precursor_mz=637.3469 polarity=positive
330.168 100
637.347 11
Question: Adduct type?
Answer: [2M+Na]+
Question: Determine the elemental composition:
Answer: C17H25NO4
Question: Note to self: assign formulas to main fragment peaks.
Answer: 330.168 C17H25NNaO4+
Question: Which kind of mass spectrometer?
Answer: Bruker timsTOF Pro 2
Question: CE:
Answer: 20 eV
Question: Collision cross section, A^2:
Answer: 256.0
